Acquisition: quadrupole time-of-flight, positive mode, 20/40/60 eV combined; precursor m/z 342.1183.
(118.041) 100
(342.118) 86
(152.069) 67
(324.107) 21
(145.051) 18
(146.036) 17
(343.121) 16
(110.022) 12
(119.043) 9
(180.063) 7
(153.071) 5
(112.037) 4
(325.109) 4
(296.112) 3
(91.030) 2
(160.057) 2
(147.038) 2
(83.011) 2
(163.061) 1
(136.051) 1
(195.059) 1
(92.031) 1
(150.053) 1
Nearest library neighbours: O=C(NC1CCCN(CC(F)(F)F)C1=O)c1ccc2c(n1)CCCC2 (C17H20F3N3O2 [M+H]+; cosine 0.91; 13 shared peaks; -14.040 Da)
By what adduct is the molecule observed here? [M+H]+
What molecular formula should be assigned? C14H14F3N5O2
Annotated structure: O=C(NC1CCCN(CC(F)(F)F)C1=O)c1ccc2nc[nH]c2n1
